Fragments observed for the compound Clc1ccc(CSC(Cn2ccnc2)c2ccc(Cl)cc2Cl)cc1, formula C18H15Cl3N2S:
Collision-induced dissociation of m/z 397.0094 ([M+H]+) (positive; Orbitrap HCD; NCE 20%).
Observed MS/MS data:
> 30 %: 125.015 [C7H6Cl+], 183.003 [C9H8ClS+]. 5–30 %: 294.984, 328.971 [C15H12Cl3S+]. ≤ 5 %: 158.976 [C7H5Cl2+].
